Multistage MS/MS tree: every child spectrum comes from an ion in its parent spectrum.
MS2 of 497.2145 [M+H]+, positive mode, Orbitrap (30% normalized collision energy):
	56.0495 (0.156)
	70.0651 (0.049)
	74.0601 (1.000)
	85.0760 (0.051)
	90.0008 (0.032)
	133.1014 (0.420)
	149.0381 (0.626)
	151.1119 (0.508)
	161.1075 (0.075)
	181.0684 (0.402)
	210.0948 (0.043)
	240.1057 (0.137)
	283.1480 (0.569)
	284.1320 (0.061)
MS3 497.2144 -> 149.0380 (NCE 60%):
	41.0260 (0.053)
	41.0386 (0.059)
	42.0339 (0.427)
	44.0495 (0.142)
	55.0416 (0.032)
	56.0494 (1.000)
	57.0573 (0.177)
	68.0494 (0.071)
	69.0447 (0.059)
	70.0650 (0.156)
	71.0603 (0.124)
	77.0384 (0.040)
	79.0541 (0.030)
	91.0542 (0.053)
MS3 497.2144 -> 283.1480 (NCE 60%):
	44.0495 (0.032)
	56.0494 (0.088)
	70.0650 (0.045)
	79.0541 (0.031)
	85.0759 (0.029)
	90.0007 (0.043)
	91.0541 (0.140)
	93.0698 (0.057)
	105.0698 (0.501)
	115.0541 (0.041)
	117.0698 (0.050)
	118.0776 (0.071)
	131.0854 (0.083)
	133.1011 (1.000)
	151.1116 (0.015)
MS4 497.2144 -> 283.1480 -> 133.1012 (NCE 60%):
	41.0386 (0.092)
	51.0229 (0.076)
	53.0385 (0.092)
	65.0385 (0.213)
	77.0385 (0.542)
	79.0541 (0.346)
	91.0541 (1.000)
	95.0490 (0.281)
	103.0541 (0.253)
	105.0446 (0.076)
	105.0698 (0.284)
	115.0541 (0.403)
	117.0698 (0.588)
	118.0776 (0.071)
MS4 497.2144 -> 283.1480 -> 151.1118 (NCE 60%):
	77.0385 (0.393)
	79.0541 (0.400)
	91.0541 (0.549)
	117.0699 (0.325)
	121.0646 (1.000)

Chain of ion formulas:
C24H37N2O5S2+ -(C20H28O3S)-> C4H9N2O2S+
1. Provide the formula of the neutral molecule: C24H36N2O5S2
2. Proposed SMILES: c1c(C)c(C)c(S(=O)(=O)N(CCO)CCNS(=O)(=O)c2c(C)c(C)cc(C)c2C)c(C)c1C
